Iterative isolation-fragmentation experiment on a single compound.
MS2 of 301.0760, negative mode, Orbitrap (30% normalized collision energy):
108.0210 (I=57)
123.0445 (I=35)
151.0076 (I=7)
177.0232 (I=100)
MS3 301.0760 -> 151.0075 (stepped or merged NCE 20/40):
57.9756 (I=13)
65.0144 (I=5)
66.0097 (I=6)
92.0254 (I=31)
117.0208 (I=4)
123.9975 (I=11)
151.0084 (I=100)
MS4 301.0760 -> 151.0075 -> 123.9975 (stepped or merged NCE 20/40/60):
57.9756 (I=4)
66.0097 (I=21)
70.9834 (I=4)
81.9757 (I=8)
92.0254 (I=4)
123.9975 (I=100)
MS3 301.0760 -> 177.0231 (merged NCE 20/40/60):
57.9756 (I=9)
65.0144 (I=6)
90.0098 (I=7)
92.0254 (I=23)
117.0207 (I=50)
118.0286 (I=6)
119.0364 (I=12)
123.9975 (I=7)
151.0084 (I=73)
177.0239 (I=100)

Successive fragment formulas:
C14H13N4O2S- -(C9H10O2)-> C5H3N4S- -(CHN)-> C4H2N3S-
C14H13N4O2S- -(C7H8O2)-> C7H5N4S-
Which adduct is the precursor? [M-H]-. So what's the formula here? C14H14N4O2S. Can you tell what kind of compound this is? Organoheterocyclic compounds > Imidazopyrimidines. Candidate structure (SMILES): COc1ccc(OCCSc2ncnc3nc[nH]c23)cc1.
